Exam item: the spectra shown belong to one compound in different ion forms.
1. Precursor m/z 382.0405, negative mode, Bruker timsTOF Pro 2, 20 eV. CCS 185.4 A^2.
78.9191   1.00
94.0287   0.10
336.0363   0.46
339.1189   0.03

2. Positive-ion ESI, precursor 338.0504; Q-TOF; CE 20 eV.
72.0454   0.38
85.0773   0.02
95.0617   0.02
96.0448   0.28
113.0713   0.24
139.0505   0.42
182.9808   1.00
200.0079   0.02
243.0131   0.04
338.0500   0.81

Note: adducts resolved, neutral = 337.0423 from 382.0405 as [M+HCOO]-, 337.0431 from 338.0504 as [M+H]+.
FORMULA	C14H16BrN3O2
FRAGMENTS	from the [M+H]+ precursor, 182.9808 C8H8Br+, 139.0505 C6H7N2O2+, 113.0713 C5H9N2O+, 96.0448 C5H6NO+, 72.0454 C3H6NO+
NAME	1-[(2-bromo-3-methylphenyl)methyl]-3-[(3-methyl-1,2-oxazol-5-yl)methyl]urea
SMILES	Cc1cc(CNC(=O)NCc2cccc(C)c2Br)on1
